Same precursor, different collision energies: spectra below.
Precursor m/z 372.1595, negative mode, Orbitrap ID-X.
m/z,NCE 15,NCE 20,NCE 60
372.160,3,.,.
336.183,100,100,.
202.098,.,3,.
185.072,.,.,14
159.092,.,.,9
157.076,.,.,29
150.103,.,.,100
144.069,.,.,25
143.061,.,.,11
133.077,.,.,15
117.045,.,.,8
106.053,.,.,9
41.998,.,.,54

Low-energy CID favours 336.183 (C19H22N5O-), whereas high-energy CID favours 150.103 (C8H12N3-).
Adduct	[M+Cl]-
Fragments	336.183 C19H22N5O-, 185.072 C11H9N2O-, 157.076 C10H9N2-, 150.103 C8H12N3-, 144.069 C9H8N2-, 143.061 C9H7N2-, 133.077 C8H9N2-, 41.998 CNO-
Formula	C19H23N5O
Smiles	CCc1nc2ccccc2n1CC(=O)N1CCCCC1c1ncc[nH]1
